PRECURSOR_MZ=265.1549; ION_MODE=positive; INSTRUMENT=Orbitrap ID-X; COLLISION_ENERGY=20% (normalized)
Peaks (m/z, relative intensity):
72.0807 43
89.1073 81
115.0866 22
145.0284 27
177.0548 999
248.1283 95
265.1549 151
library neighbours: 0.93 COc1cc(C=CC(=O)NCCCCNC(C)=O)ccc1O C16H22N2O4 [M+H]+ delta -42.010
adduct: [M+H]+
neutral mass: 264.1474
formula: C14H20N2O3
fragments: 248.1283 C14H18NO3+, 177.0548 C10H9O3+, 89.1073 C4H13N2+, 72.0807 C4H10N+
diagnostic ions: 177.0548 = feruloyl acylium
class: Phenylpropanoids and polyketides > Cinnamic acids and derivatives
groups: amide, phenol, methoxy, primary amine, benzene ring
name: Feruloylputrescine
smiles: COc1cc(C=CC(=O)NCCCCN)ccc1O
reported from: Solanum tuberosum, Nicotiana tabacum
